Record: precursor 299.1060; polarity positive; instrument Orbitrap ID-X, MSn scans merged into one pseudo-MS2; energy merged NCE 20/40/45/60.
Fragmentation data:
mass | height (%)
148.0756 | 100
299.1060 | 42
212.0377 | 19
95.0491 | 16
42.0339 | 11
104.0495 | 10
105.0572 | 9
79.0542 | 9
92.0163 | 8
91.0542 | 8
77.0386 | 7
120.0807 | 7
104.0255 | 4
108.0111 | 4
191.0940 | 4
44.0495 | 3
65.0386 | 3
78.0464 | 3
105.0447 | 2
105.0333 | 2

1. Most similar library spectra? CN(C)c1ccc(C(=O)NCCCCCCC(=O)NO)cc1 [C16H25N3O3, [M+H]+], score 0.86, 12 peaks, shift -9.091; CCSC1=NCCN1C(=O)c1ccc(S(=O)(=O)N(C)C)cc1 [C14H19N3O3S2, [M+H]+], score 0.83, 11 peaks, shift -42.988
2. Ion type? [M+H]+
3. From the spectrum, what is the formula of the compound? C13H18N2O4S
4. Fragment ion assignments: 212.0377 C9H10NO3S+; 148.0756 C9H10NO+; 42.0339 C2H4N+
5. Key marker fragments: 77.0386 = phenyl
6. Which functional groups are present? amide; alcohol; sulfonamide; benzene ring
7. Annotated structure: CN(C)S(=O)(=O)c1ccc(C(=O)N2CC(CO)C2)cc1
